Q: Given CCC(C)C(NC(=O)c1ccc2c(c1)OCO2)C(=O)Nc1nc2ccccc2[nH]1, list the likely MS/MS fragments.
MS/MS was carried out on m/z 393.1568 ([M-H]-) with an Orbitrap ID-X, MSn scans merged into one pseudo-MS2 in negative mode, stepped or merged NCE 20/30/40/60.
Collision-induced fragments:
strong (>30%): 132.056 [C7H6N3-]
medium (5-30%): 393.156 [C21H21N4O4-] 260.092 [C14H14NO4-] 231.090 118.030 [C7H4NO-]
weak (<5%): 175.027 120.022 [C7H4O2-] 92.027 [C6H4O-]
